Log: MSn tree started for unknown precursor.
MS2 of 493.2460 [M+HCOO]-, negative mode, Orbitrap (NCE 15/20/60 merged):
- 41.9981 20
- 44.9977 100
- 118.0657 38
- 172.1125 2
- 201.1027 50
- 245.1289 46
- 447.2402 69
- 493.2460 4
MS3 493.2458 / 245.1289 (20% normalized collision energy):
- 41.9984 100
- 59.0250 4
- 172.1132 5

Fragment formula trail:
C27H33N4O5-, minus C13H16N2O3 gives C14H17N2O2-
formula: C26H32N4O3
smiles: CC(NC(=O)N1CC(c2ccccc2)C2COCCC21)c1ccc(NC(=O)NC2CC2)cc1
